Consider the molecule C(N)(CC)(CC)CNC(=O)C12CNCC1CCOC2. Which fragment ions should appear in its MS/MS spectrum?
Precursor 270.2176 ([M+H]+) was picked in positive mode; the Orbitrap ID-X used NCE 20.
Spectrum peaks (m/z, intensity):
| m/z | rel. int. |
|---|---|
| 112.112 | 3 |
| 126.091 | 3 |
| 154.086 | 10 |
| 171.113 | 4 |
| 235.181 | 3 |
| 252.207 | 74 |
| 253.191 | 100 |
| 270.218 | 59 |
